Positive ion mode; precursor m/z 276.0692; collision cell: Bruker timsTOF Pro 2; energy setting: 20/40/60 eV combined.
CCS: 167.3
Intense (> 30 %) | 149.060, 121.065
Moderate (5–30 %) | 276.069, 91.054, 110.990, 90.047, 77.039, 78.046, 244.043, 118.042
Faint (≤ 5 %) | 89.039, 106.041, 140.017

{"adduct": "[M+H]+", "formula": "C14H13NO3S", "smiles": "COC(=O)c1ccc(CNC(=O)c2ccsc2)cc1"}
